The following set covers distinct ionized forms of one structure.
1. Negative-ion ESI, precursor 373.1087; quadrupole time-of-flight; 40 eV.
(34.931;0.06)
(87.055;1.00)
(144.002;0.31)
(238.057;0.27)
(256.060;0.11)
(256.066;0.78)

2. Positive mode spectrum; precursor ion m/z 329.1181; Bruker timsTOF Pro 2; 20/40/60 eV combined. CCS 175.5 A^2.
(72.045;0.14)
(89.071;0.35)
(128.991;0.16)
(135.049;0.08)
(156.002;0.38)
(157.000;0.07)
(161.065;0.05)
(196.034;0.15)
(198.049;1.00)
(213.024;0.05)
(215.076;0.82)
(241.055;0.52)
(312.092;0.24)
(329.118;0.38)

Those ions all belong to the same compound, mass 328.1105 from 373.1087 as [M+HCOO]-; 328.1108 from 329.1181 as [M+H]+.
State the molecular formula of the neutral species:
C14H18ClFN4O2
Fragment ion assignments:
from the [M+HCOO]- precursor, 256.066 C11H12ClFN3O-, 238.057 C11H10ClFN3-, 144.002 C6H4ClFN-, 87.055 C3H7N2O-
SMILES:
NC(=O)CCNC(=O)NC1CCN(c2ccc(F)c(Cl)c2)C1
